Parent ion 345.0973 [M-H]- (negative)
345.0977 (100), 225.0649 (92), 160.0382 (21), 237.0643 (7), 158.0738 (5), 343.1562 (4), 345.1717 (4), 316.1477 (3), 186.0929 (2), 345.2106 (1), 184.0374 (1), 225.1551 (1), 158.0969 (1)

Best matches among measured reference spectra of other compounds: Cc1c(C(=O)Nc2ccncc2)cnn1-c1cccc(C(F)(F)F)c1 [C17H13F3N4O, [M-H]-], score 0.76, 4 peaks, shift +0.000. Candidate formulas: C19H17ClF2N2 (-0.7 ppm), C17H13F3N4O (+1.2 ppm), C9H20F2N6O2S2 (-3.3 ppm), C19H14N4O3 (-5.8 ppm); 94 CHNOPSFCl formulas within 10 ppm. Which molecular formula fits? C17H13F3N4O. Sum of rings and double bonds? 12. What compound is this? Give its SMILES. Cc1c(C(=O)Nc2cccnc2)cnn1-c1cccc(C(F)(F)F)c1. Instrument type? Bruker timsTOF Pro 2. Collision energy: 20 eV. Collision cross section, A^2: 181.8.
